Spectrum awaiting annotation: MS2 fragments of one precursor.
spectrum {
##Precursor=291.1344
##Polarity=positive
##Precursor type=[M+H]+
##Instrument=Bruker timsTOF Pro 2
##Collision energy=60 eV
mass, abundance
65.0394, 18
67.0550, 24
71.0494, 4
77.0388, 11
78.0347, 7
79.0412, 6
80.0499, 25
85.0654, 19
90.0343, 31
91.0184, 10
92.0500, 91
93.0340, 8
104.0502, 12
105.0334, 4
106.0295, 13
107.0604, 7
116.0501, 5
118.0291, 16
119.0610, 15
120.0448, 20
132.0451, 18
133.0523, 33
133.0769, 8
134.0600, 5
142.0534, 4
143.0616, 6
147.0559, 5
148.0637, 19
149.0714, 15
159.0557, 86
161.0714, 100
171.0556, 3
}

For [M+H]+ the neutral molecule weighs 291.1344 - 1.0073 = 290.1271.
Even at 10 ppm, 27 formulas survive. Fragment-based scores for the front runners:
C15H18N2O4 +1.6 ppm, 99%
C8H15FN8O3 +6.9 ppm, 93%
C13H15FN6O -6.9 ppm, 100%
C15H19ClN4 -9.3 ppm, 96%
Tied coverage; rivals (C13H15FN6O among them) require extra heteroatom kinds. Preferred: C15H18N2O4, +1.6 ppm, RDBE 8.
Can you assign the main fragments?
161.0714 C9H9N2O+, loss of C6H10O3
159.0557 C9H7N2O+, loss of C6H12O3
148.0637 C8H8N2O+, loss of C7H11O3
133.0523 C8H7NO+, loss of C7H12NO3
120.0448 C7H6NO+, loss of C8H13NO3
92.0500 C6H6N+, loss of C9H13NO4
90.0343 C6H4N+, loss of C9H15NO4
80.0499 C5H6N+, loss of C10H13NO4
67.0550 C5H7+, loss of C10H12N2O4
Structural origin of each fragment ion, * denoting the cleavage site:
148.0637 *Nc1cccc2oc(C)nc12
133.0523 *c1cccc2oc(C)nc12
120.0448 *c1nc2c(*)cccc2o1
With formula C15H18N2O4, the structure that explains the spectrum is Cc1nc2c(NC(=O)COCC3CCCO3)cccc2o1.
